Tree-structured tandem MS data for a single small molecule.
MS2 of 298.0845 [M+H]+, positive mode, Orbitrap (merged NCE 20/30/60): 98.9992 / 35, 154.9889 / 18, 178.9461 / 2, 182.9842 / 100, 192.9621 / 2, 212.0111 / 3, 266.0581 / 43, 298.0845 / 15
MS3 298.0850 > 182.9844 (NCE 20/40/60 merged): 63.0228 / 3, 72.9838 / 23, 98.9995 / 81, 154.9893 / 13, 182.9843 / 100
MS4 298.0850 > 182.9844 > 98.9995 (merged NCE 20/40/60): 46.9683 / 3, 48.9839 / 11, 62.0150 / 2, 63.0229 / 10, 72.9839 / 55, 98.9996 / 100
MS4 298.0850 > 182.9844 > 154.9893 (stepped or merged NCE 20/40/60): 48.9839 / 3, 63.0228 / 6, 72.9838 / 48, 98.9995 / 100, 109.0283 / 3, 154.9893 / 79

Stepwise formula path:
C14H17ClNO4+ -(C6H13NO)-> C8H4ClO3+ -(CO)-> C7H4ClO2+
FORMULA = C14H16ClNO4
SMILES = COC1CCN(C(=O)c2ccc(C(=O)O)cc2Cl)CC1
